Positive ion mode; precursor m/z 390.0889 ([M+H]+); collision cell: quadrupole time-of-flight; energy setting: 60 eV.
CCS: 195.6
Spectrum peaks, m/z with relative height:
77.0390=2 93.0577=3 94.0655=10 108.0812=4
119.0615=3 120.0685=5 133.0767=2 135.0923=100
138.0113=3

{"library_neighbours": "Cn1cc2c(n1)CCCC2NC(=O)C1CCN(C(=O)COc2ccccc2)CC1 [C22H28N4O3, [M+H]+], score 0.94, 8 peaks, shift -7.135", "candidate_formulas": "C18H17Cl2N5O (+1.6 ppm), C18H13F2N3O5 (-1.8 ppm), C18H22Cl2FNOS (+8.5 ppm), C13H19F4N3O2S2 (-9.9 ppm); 171 CHNOPSFCl formulas within 10 ppm", "formula": "C18H17Cl2N5O", "groups": "benzene ring; pyrazole; aryl chloride", "smiles": "Cn1ncc2c1CCCC2Nc1cnn(-c2ccc(Cl)cc2)c(=O)c1Cl", "name": "4-chloro-2-(4-chlorophenyl)-5-[(1-methyl-4,5,6,7-tetrahydro-1H-indazol-4-yl)amino]-2,3-dihydropyridazin-3-one"}
